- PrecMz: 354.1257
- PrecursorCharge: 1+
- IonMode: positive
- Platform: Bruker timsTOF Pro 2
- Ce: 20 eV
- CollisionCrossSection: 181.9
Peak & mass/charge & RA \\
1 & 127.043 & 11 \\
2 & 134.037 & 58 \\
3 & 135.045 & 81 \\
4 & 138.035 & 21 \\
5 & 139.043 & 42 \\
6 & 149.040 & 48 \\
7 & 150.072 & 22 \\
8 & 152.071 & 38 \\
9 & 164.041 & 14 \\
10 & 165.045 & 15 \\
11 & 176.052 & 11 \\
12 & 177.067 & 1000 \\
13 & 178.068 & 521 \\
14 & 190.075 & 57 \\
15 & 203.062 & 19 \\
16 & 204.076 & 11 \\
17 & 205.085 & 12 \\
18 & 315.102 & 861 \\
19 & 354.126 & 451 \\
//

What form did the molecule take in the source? [M+H]+. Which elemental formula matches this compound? C19H16FN3O3. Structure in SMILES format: C#CCOc1ccc(F)cc1NCc1nnc(-c2ccccc2OC)o1.
